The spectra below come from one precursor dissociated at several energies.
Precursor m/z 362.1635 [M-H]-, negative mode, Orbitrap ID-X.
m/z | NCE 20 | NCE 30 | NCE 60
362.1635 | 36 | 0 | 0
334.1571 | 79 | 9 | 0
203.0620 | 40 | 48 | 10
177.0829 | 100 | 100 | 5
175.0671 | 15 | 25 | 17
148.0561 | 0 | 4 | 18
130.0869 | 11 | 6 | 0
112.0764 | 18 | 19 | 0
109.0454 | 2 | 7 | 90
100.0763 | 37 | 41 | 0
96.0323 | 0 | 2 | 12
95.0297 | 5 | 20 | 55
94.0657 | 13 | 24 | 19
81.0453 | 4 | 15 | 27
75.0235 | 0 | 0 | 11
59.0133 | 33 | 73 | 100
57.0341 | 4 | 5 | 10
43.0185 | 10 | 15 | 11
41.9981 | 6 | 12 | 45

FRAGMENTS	175.0671 C10H8FN2-; 130.0869 C6H12NO2-; 112.0764 C6H10NO-; 109.0454 C7H6F-; 100.0763 C5H10NO-; 95.0297 C6H4F-; 94.0657 C6H8N-; 81.0453 C4H5N2-
FORMULA	C17H22FN5O3
SMILES	Cc1c(NC(=O)N2CC(C)OC(CO)C2)nnn1Cc1cccc(F)c1
